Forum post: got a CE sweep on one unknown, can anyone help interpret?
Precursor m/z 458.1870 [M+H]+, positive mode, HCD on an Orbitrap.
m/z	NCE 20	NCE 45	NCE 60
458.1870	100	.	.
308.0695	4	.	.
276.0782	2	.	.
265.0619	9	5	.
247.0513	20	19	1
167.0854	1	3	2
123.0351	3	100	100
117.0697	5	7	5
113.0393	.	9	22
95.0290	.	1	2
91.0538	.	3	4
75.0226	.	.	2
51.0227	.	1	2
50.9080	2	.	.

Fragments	247.0513 C12H8FN2O3+
Formula	C27H24FN3O3
Smiles	COc1cc(=O)n(-c2ccc(F)cc2)nc1C(=O)NCCC(c1ccccc1)c1ccccc1
